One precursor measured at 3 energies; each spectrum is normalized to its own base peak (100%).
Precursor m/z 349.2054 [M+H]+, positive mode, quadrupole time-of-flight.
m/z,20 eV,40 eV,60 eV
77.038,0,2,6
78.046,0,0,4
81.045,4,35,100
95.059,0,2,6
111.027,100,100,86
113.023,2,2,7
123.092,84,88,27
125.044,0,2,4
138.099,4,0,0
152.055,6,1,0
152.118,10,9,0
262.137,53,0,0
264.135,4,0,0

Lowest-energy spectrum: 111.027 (C6H7S+) on top. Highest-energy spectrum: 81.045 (C4H5N2+) on top.
Give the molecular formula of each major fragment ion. 262.137 C14H20N3S+, 123.092 C7H11N2+, 111.027 C6H7S+, 81.045 C4H5N2+. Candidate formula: C18H28N4OS. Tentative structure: CCCn1cc(CNCC(c2ccc(C)s2)N2CCOCC2)cn1.
